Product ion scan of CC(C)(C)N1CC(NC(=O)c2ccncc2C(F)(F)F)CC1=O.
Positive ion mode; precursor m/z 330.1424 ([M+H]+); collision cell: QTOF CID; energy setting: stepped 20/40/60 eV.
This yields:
m/z 82.0292(5)[C4H4NO+] 84.0453(85)[C4H6NO+] 85.0397(9) 86.0968(5)[C5H12N+] 99.0559(13)[C4H7N2O+] 127.0506(57)[C5H7N2O2+] 128.0315(10) 148.0374(100)[C6H5F3N+] 191.0436(33)[C7H6F3N2O+] 226.0797(5) 274.0802(65)[C11H11F3N3O2+] 330.1436(51)[C15H19F3N3O2+].
